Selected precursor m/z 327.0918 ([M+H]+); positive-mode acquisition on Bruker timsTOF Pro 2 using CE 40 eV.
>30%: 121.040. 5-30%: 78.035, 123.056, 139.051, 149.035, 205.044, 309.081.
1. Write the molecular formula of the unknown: C16H14N4O2S
2. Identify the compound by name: N2-(6-ethyl-1,3-benzothiazol-2-yl)pyridine-2,5-dicarboxamide
3. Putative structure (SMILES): CCc1ccc2nc(NC(=O)c3ccc(C(N)=O)cn3)sc2c1
